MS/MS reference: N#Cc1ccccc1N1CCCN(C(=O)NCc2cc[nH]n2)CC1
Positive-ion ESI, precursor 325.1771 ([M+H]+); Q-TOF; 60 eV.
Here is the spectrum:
strong (>30%): 81.045 [C4H5N2+] 131.061 [C8H7N2+] 145.077 [C9H9N2+]
medium (5-30%): 77.039 [C6H5+] 104.050 [C7H6N+] 117.058 [C8H7N+] 118.066 [C8H8N+] 128.051 [C9H6N+] 130.066 [C9H8N+] 143.061 [C9H7N2+] 144.070 [C9H8N2+] 155.063 [C10H7N2+] 157.064 159.092 [C10H11N2+] 172.087 [C10H10N3+]
